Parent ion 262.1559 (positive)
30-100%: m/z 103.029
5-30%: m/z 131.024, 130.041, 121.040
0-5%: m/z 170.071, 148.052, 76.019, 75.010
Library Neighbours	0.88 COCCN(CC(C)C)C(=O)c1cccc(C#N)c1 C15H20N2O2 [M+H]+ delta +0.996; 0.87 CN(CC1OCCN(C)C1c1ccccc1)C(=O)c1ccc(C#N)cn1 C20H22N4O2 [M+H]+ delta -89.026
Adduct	[M+H]+
Formula	C14H19N3O2
Fragments	131.024 C7H3N2O+, 130.041 C7H4N3+, 103.029 C6H3N2+
Groups	amide, alcohol, nitrile, pyridine
Smiles	CC(C)(C)CC(CO)NC(=O)c1ccc(C#N)cn1
Instrument	Bruker timsTOF Pro 2
Collision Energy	40 eV
